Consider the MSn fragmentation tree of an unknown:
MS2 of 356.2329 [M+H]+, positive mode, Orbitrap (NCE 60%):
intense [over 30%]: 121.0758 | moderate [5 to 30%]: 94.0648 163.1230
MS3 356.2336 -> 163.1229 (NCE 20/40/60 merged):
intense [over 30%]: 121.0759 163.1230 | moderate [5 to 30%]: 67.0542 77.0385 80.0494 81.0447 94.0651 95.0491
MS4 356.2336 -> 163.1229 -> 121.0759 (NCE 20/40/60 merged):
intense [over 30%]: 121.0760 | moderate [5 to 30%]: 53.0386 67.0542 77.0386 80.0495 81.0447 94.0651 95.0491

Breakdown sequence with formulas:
C21H30N3O2+ -(C11H15NO2)-> C10H15N2+ -(C3H6)-> C7H9N2+
Which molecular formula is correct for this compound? C21H29N3O2. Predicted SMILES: CC(C)Oc1cccc(CC(=O)NC2CCCc3cn(C(C)C)nc32)c1.
